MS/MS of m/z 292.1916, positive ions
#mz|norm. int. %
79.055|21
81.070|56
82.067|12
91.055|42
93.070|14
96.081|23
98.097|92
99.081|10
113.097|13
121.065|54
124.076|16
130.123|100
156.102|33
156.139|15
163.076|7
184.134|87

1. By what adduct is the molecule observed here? [M+H]+
2. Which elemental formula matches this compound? C17H25NO3
3. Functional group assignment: amide, methoxy, benzene ring, pyrrolidine
4. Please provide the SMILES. COCC1(C)CCN(C(=O)CCOc2cccc(C)c2)C1
5. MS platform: Bruker timsTOF Pro 2
6. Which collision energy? 40 eV
